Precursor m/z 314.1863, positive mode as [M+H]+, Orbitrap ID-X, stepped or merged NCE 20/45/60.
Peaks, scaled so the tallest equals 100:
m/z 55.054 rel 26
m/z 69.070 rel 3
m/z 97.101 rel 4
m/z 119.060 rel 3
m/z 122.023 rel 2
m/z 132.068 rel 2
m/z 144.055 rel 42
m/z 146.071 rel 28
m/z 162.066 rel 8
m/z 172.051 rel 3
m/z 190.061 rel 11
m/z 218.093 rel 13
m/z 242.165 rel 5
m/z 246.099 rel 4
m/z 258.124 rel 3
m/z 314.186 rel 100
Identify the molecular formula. C18H23N3O2
Structure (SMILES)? CCOC(=O)c1nc2ccccc2nc1NC1CCC(C)CC1
